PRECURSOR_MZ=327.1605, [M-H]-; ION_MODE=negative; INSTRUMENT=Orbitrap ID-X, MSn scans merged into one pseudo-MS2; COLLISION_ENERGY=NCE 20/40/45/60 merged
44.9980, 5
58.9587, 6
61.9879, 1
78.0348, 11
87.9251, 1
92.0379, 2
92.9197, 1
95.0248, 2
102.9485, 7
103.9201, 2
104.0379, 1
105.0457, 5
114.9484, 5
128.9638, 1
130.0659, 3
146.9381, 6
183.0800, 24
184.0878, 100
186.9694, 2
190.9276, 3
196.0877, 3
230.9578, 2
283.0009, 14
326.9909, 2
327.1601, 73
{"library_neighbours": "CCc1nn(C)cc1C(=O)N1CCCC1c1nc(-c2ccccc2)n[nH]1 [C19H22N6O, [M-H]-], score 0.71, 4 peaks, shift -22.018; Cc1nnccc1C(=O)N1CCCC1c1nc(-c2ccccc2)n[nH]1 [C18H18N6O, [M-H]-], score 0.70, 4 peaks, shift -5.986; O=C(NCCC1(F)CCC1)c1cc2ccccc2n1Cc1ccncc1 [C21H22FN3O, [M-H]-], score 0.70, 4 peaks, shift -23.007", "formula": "C21H20N4", "class": "Tryptamines and derivatives", "name": "Serdemetan", "smiles": "c1cc(NCCc2c[nH]c3ccccc23)ccc1Nc1ccncc1"}
